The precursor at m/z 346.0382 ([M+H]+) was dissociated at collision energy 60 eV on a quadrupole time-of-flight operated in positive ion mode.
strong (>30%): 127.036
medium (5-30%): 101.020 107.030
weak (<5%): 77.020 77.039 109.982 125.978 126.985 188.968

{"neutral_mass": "345.0305", "precursor_ion": "C14H14F2NO3S2+", "fragments": "127.036 C7H5F2+; 107.030 C7H4F+", "formula": "C14H13F2NO3S2", "rdbe": "8", "groups": "amide; benzene ring; thiophene; aryl fluoride", "smiles": "CN(Cc1ccc(F)c(F)c1)C(=O)c1sccc1S(C)(=O)=O"}
